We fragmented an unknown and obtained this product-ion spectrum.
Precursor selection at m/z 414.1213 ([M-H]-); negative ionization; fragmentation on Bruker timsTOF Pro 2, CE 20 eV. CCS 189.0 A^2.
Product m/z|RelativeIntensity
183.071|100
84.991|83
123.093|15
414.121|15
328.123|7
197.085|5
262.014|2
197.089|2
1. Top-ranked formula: C17H20F3N5O2S
2. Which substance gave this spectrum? 2-[(1-cyclohexyl-1H-1,2,3,4-tetrazol-5-yl)sulfanyl]-N-{[2-(trifluoromethoxy)phenyl]methyl}acetamide
3. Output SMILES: O=C(CSc1nnnn1C1CCCCC1)NCc1ccccc1OC(F)(F)F
